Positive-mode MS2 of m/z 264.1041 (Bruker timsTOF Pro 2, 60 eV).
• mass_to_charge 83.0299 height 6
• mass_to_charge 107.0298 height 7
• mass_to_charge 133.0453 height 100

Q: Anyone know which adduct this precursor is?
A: [M+H]+
Q: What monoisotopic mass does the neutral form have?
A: 263.0958
Q: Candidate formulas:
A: C14H14FNO3 (+4.0 ppm), C14H17NO2S (-4.5 ppm), C10H13N7S (+5.7 ppm), C9H15ClFN5O (+7.3 ppm), C17H13NO2 (+8.3 ppm); 20 CHNOPSFCl formulas within 10 ppm
Q: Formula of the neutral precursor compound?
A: C14H14FNO3
Q: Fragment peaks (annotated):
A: 133.0453 C9H6F+
Q: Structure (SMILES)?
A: c1(-c2ccc(C(=O)NCC(C)O)o2)ccccc1F
